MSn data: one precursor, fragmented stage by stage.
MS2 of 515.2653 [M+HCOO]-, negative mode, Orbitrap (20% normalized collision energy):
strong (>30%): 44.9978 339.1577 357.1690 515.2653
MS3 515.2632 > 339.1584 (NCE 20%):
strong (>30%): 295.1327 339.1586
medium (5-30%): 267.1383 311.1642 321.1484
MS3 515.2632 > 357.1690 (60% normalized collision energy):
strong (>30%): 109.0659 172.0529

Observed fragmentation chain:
C29H39O8- -(C8H16O4)-> C21H23O4-
C29H39O8- -(C8H14O3)-> C21H25O5-
1. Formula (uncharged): C28H38O6
2. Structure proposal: CC12C=CC(=O)C=C1CCC1C2C(O)CC2(C)C1CC1OC(C3CCCCC3)OC12C(=O)CO
3. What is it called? Desisobutyrylciclesonide
